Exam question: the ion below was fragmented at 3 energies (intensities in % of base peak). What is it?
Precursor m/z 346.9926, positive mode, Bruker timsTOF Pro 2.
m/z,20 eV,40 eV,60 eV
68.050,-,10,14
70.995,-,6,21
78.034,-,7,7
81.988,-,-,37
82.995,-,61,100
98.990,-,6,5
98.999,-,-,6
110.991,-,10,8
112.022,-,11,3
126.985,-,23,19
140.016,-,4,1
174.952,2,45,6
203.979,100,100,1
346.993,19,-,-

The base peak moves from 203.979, C6H6NO3S2+, at the lowest energy to 82.995, C4H3S+, at the highest.
1. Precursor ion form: [M+H]+
2. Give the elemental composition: C12H11ClN2O4S2
3. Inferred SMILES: N(C(=O)c1cc(S(=O)(=O)NC)cs1)c1ccc(Cl)cc1O
